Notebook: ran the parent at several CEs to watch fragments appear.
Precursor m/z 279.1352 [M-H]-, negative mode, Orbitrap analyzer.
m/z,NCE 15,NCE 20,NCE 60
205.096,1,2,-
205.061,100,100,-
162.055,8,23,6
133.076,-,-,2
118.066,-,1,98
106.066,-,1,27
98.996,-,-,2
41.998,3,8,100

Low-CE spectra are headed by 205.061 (C10H9N2O3-); high-CE spectra are headed by 41.998 (CNO-).
Deduce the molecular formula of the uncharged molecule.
C14H20N2O4
Can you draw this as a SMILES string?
Nc1cccc(CC(NC(=O)OC(C)(C)C)C(=O)O)c1
